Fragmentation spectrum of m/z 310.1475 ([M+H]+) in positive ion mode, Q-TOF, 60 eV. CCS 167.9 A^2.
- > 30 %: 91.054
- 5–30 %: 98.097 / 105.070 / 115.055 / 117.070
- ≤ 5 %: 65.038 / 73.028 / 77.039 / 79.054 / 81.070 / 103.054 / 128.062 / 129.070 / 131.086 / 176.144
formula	C16H23NO3S
smiles	CC1(c2ccccc2)CCCN(C(=O)CCS(C)(=O)=O)C1
